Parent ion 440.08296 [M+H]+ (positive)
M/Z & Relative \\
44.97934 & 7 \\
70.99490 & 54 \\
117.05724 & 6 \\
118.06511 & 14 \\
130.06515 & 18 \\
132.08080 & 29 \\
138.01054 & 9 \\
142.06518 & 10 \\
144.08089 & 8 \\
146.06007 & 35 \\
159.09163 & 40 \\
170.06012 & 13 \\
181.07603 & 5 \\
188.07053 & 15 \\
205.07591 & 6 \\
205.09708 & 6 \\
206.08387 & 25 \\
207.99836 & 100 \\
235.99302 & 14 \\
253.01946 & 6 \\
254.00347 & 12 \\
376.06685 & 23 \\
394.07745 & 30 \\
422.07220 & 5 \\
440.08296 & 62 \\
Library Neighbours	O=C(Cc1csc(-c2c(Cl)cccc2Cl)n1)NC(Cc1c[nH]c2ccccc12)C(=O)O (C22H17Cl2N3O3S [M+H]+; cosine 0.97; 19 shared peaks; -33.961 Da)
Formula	C22H18ClN3O3S
Rdbe	15
Instrument	Orbitrap ID-X, MSn scans merged into one pseudo-MS2
Collision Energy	stepped or merged NCE 15/20/30/40/60
